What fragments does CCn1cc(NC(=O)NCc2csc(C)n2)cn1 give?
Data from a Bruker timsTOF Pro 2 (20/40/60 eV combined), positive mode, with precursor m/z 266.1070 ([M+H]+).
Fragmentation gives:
- Tall, over 30%: 112.022, 129.049
- Medium, 5 to 30%: 70.996, 112.088, 138.067, 155.028
- Short, up to 5%: 110.072, 266.108
CCS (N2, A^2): 163.4
